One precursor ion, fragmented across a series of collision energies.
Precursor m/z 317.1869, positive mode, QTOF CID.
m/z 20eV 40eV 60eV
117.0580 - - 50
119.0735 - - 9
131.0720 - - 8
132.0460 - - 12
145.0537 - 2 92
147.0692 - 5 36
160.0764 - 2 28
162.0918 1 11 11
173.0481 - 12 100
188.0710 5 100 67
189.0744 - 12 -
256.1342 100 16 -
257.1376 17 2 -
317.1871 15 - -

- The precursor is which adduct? [M+H]+
- Give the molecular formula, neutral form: C18H24N2O3
- Structure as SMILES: COc1ccc2c(c1)c(C(=O)NCCO)c(C)n2C1CCCC1
- Compound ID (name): 1-cyclopentyl-N-(2-hydroxyethyl)-5-methoxy-2-methyl-1H-indole-3-carboxamide
